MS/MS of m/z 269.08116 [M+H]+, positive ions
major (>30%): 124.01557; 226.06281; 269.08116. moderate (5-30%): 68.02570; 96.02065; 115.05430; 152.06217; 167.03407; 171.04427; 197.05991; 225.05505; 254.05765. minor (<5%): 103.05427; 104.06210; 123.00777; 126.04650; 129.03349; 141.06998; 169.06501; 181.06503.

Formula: C16H12O4
Precursor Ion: C16H13O4+
Fragments: 254.05765 C15H10O4+, 226.06281 C14H10O3+, 225.05505 C14H9O3+
Class: O-methylated flavonoids
Np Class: Shikimates and Phenylpropanoids > Flavonoids
Smiles: COc1cc(O)c2c(=O)cc(-c3ccccc3)oc2c1
Name: Tectochrysin
Reported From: Kaempferia parviflora, Alpinia oxyphylla, among others
Instrument: Orbitrap ID-X, MSn scans merged into one pseudo-MS2
Collision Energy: stepped or merged NCE 20/40/60
